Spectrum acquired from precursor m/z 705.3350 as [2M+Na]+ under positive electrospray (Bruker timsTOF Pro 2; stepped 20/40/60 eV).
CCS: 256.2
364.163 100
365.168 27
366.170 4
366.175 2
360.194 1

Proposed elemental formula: C19H23N3O3. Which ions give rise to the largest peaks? 364.163 C19H23N3NaO3+.
